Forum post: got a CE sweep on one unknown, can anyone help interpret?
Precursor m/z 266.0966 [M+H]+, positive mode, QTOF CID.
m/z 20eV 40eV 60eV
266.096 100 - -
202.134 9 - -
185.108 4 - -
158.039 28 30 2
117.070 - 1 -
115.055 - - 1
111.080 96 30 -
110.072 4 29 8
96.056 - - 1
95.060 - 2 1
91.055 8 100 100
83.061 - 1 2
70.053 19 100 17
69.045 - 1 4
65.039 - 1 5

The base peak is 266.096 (C12H16N3O2S+) when the collision energy is low and 91.055 (C7H7+) when it is high.
fragments: 158.039 C5H8N3OS+, 110.072 C5H8N3+, 91.055 C7H7+
formula: C12H15N3O2S
smiles: Cc1n[nH]c(C)c1NS(=O)(=O)Cc1ccccc1
